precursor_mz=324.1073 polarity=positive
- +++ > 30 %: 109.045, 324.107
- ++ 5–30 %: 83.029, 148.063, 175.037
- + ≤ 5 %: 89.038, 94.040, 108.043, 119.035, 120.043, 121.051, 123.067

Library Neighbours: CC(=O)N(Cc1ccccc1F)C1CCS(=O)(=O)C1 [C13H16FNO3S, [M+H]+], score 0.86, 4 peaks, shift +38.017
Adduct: [M+H]+
Formula: C14H12F3N5O
Smiles: CN(Cc1ccccc1OC(F)(F)F)c1ncnc2nc[nH]c12
Instrument: Bruker timsTOF Pro 2
Collision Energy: stepped 20/40/60 eV
Ccs: 162.2
